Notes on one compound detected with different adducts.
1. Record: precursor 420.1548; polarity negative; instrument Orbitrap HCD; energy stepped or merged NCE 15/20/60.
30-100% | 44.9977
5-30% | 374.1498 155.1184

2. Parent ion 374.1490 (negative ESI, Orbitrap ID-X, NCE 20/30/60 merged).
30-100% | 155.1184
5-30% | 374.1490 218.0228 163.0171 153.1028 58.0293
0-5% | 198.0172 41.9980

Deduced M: 375.1566 from 420.1548 as [M+HCOO]-; 375.1563 from 374.1490 as [M-H]-.
1. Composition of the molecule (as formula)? C17H21F4N3O2
2. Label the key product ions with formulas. from the [M-H]- precursor, 163.0171 C7H3F4-, 155.1184 C8H15N2O-, 153.1028 C8H13N2O-, 58.0293 C2H4NO-, 41.9980 CNO-
3. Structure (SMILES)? CC(=O)NCC1CCN(C(=O)NCc2ccc(F)cc2C(F)(F)F)CC1
